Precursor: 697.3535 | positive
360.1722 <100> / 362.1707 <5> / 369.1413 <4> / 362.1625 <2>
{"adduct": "[2M+Na]+", "neutral_mass": "337.1824", "formula": "C17H27N3O2S", "instrument": "Bruker timsTOF Pro 2", "collision_energy": "40 eV", "ccs": "263.7"}
